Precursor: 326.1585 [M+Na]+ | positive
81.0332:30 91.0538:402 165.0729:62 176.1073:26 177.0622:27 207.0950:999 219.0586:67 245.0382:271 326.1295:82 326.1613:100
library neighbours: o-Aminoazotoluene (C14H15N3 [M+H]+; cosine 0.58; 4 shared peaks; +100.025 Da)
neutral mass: 303.1695
candidate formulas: C15H21N5O2 (-0.8 ppm), C12H25ClF3N3 (+1.2 ppm), C7H23ClFN9O (-1.8 ppm), C10H22ClN9 (+2.0 ppm); 9 CHNOPSFCl formulas within 5 ppm
formula: C15H21N5O2
instrument: Orbitrap ID-X
collision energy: 30% (normalized)
